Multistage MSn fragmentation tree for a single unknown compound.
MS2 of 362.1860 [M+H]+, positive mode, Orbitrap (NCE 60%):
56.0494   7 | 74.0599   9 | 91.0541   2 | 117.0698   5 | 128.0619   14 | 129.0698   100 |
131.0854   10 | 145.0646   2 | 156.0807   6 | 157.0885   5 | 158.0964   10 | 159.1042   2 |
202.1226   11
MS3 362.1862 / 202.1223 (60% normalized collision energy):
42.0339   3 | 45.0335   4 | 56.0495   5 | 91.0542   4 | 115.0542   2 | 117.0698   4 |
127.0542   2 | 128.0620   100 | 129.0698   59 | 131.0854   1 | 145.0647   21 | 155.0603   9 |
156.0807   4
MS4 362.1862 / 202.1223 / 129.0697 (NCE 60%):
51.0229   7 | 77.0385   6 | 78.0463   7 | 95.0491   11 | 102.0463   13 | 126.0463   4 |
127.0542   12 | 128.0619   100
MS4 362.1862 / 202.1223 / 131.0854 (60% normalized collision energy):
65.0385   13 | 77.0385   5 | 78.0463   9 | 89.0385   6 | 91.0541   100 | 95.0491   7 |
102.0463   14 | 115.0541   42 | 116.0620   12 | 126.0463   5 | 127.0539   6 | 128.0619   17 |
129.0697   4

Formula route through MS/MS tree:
C22H24N3O2+, minus C9H8N2O gives C13H16NO+, minus C3H7NO gives C10H9+
C22H24N3O2+, minus C9H8N2O gives C13H16NO+, minus C3H5NO gives C10H11+
Formula	C22H23N3O2
Smiles	Cc1ccccc1-c1noc(CN2CCOC3(CCc4ccccc43)C2)n1
Name	4'-{[3-(2-methylphenyl)-1,2,4-oxadiazol-5-yl]methyl}-2,3-dihydrospiro[indene-1,2'-morpholine]
